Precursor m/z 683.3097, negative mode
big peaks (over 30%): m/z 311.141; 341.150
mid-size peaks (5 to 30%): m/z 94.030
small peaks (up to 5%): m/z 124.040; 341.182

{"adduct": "[2M-H]-", "neutral_mass": "342.1580", "formula": "C19H22N2O4", "precursor_ion": "C38H43N4O8-", "fragments": "341.150 C19H21N2O4-, 311.141 C18H19N2O3-, 94.030 C5H4NO-", "smiles": "c1(C2(CO)CCCN(C(=O)c3c[nH]c(=O)cc3OC)C2)ccccc1", "instrument": "Bruker timsTOF Pro 2", "collision_energy": "40 eV", "ccs": "266.3"}
